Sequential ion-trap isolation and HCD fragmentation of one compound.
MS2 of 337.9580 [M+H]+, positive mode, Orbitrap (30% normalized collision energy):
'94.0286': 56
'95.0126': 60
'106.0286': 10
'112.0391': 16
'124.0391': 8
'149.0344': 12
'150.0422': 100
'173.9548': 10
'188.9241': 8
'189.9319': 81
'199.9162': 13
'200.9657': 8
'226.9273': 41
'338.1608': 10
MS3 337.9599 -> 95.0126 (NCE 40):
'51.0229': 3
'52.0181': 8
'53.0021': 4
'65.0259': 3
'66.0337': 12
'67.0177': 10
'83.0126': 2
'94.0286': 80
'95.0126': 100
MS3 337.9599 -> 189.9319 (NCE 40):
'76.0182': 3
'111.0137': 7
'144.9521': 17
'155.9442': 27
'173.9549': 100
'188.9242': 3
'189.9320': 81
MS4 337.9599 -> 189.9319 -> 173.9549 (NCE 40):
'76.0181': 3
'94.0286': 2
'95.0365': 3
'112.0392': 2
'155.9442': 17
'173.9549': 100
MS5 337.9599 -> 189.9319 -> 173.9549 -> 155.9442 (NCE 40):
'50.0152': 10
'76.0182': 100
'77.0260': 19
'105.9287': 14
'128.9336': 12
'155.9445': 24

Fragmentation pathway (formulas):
C12H9BrN3O2S+ -(C7H4N2O2)-> C5H5BrNS+
Formula	C12H8BrN3O2S
Smiles	Brc1ccc(SCc2noc(-c3ccco3)n2)nc1
